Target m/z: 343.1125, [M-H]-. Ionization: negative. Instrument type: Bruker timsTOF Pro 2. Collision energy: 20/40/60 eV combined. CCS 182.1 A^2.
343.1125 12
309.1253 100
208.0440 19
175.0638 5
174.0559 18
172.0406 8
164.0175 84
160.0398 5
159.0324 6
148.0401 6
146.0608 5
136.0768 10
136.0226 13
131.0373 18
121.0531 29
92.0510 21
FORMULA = C18H20N2O3S
PRECURSOR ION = C18H19N2O3S-
FRAGMENTS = 164.0175 C8H6NOS-; 121.0531 C7H7NO-; 92.0510 C6H6N-
RDBE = 10
SMILES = COc1ccc(C)cc1NC(=O)CSCC(=O)Nc1ccccc1
NAME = N-(2-methoxy-5-methylphenyl)-2-{[(phenylcarbamoyl)methyl]sulfanyl}acetamide
